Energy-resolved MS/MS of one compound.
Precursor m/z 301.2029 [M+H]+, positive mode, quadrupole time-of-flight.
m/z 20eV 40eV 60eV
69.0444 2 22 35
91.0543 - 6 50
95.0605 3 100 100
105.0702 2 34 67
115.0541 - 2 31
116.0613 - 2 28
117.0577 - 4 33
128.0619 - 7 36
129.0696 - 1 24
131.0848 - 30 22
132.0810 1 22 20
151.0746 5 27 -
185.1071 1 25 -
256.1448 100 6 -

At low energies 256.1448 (C15H18N3O+) dominates the spectrum; 95.0605 (C5H7N2+) does so at high energies.
Peak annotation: 256.1448 C15H18N3O+; 185.1071 C12H13N2+; 151.0746 C7H9N3O+; 132.0810 C9H10N+; 131.0848 C10H11+; 129.0696 C10H9+; 128.0619 C10H8+; 116.0613 C9H8+. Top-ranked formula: C17H24N4O. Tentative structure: Cc1ccc(C(CNC(=O)C(C)n2ccnc2)N(C)C)cc1.
